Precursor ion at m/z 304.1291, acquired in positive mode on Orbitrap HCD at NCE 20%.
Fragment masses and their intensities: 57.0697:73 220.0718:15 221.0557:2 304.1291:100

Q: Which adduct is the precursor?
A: [M+H]+
Q: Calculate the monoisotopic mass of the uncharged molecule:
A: 303.1219
Q: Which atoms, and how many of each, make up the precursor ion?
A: C15H18N3O4+
Q: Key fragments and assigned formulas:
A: 220.0718 C10H10N3O3+, 57.0697 C4H9+
Q: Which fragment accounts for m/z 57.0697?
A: C4H9+
Q: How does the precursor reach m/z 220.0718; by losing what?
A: C5H8O
Q: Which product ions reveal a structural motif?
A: 57.0697 = butyl cation
Q: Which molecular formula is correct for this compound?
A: C15H17N3O4
Q: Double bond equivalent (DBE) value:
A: 9
Q: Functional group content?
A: amide; benzene ring
Q: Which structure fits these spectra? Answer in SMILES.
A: CC(C)(C)C(=O)Nc1nnc(-c2ccc3c(c2)OCCO3)o1
